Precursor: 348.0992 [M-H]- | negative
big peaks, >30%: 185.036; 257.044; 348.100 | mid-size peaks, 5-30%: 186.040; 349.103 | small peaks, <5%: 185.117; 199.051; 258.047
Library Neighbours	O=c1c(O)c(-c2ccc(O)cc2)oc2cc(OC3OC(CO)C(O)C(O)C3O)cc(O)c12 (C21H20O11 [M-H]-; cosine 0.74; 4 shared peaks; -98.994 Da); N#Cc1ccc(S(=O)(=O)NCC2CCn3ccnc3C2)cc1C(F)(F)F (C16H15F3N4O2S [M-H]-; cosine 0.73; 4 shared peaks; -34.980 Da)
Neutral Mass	349.1063
Formula	C19H15N3O4
Groups	amide; benzene ring; furan; pyrimidine
Smiles	O=C(Cn1cnc2c(oc3ccccc32)c1=O)NOCc1ccccc1
Instrument	Bruker timsTOF Pro 2
Collision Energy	20 eV
Ccs	188.6
